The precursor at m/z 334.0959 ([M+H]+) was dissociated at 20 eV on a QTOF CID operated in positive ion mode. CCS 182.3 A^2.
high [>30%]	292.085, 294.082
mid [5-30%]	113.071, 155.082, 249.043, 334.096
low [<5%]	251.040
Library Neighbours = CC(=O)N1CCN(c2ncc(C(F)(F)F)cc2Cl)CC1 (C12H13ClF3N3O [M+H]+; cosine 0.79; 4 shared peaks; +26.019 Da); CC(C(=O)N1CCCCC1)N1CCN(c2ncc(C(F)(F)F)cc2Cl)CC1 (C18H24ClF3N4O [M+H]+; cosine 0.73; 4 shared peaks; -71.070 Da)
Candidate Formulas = C13H17ClFN3O4 (-1.6 ppm), C16H16ClN3O3 (+1.8 ppm), C8H14F3N5O6 (-3.0 ppm), C9H18F3N5OS2 (-5.6 ppm), C14H15ClF3N3O (+9.2 ppm); 75 CHNOPSFCl formulas within 10 ppm
Formula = C16H16ClN3O3
Precursor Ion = C16H17ClN3O3+
Fragments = 292.085 C14H15ClN3O2+; 249.043 C12H10ClN2O2+; 155.082 C7H11N2O2+; 113.071 C5H9N2O+
Smiles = CC(=O)N1CCN(C(=O)c2cc(-c3cccc(Cl)c3)on2)CC1
